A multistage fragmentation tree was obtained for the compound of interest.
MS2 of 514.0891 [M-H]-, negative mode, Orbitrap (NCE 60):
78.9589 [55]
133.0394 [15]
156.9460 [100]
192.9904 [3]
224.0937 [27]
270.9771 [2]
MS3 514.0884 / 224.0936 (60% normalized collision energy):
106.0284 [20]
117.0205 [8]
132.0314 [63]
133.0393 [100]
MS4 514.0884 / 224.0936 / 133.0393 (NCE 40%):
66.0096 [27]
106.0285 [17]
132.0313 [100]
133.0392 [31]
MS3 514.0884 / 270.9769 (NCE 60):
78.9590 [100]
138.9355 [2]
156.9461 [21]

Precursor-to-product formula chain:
C18H22N5O9P2-, minus C6H12O9P2 gives C12H10N5-, minus C7H7 gives C5H3N5-
So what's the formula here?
C18H23N5O9P2
Structural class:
Nucleosides, nucleotides, and analogues > Purine nucleotides > Purine ribonucleotides
Give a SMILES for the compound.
O=P(O)(O)CP(=O)(O)OCC1OC(n2cnc3c(NCc4ccccc4)ncnc32)C(O)C1O
